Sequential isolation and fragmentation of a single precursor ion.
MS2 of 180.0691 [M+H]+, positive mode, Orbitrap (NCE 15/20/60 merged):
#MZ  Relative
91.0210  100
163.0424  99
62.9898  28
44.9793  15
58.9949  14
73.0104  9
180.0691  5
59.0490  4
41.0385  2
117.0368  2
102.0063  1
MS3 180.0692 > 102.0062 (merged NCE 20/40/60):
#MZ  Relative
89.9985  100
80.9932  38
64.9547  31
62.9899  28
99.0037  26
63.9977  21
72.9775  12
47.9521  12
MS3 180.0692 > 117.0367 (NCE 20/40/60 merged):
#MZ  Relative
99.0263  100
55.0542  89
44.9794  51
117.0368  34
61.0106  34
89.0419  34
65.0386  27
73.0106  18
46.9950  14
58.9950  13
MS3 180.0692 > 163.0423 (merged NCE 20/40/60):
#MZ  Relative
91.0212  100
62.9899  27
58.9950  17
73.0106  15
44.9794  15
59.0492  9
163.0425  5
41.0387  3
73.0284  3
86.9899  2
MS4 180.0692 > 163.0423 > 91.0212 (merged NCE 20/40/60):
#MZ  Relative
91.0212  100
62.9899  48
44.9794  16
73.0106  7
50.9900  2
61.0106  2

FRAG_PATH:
C6H14NO3S+ -(CH5NO2)-> C5H9OS+
C6H14NO3S+ -(H3N)-> C6H11O3S+ -(C3H4O2)-> C3H7OS+
FORMULA	C6H13NO3S
CLASS	Organic acids and derivatives > Carboxylic acids and derivatives > Amino acids, peptides, and analogues
SMILES	NC(CSCCCO)C(=O)O
NAME	Fudosteine
